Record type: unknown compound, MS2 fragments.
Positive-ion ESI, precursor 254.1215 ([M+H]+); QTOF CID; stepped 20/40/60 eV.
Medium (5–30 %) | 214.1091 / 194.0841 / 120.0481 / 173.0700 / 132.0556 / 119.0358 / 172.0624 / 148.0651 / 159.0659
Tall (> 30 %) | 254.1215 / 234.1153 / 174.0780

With [M+H]+ as the ion type, we get M = 254.1215 - 1.0073 = 253.1142.
Entry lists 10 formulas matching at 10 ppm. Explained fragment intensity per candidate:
C11H13F2N5 +1.3 ppm, 79%
C10H20FNO3S -2.2 ppm, 48%
C10H17F2NO4 +6.6 ppm, 41%
C6H16FN7OS +8.4 ppm, 15%
C10H20FNO3S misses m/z 174.0780; C11H13F2N5 gets it as C8H8N5+.
Chosen: C11H13F2N5. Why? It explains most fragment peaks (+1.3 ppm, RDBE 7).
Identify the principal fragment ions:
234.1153 C11H13FN5+, loss of hydrogen fluoride (FH)
214.1091 C11H12N5+, loss of F2H2
194.0841 C8H9FN5+, loss of C3H5F
174.0780 C8H8N5+, loss of C3H6F2
173.0700 C8H7N5+, loss of C3H7F2
172.0624 C8H6N5+, loss of C3H8F2
119.0358 C5H3N4+, loss of C6H11F2N
The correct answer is 9-cyclopropyl-N-(2,2-difluoropropyl)-9H-purin-6-amine, C11H13F2N5, SMILES n1cn(C2CC2)c2ncnc(NCC(C)(F)F)c12.
